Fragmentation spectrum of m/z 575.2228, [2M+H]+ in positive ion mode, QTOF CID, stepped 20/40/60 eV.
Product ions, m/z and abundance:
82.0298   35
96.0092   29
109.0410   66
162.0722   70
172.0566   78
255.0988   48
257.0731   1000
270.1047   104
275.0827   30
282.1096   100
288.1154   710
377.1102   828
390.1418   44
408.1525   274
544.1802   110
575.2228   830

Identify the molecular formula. C15H14FN3O2
Does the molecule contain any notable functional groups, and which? amide, benzene ring, pyrimidine, aryl fluoride
What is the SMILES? C(=O)(NC)c1cnc(C=Cc2ccc(C)c(F)c2)[nH]c1=O
Identity: 2-[2-(3-fluoro-4-methylphenyl)ethenyl]-N-methyl-6-oxo-1,6-dihydropyrimidine-5-carboxamide
